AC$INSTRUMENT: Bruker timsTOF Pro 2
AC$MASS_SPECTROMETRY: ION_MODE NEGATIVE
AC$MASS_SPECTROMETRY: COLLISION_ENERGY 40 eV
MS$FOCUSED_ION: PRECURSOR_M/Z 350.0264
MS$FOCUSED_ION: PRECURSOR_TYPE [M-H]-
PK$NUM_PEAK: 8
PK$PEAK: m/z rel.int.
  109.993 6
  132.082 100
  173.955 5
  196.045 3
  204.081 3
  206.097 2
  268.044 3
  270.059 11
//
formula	C16H14ClNO4S
smiles	O=C(O)c1ccc(Cl)c(S(=O)(=O)Nc2ccc3c(c2)CCC3)c1
